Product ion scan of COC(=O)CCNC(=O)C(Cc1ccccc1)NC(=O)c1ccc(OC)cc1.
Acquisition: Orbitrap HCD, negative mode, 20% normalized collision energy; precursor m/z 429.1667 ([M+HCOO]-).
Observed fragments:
44.9976 11 CHO2-
146.0600 11 C9H8NO-
150.0549 12 C8H8NO2-
297.1224 100 C17H17N2O3-
383.1593 5 C21H23N2O5-
